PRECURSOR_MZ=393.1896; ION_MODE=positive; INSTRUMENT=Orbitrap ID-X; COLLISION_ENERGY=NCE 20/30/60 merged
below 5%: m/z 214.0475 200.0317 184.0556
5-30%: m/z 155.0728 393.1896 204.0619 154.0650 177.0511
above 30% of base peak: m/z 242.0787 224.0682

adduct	[M+H]+
neutral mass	392.1824
precursor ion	C20H24F3N4O+
fragments	242.0787 C12H11F3NO+, 224.0682 C12H9F3N+, 204.0619 C12H8F2N+
formula	C20H23F3N4O
smiles	O=C(c1ccc(C(F)(F)F)cc1N1CCCC1)N1CCC(c2cn[nH]c2)CC1
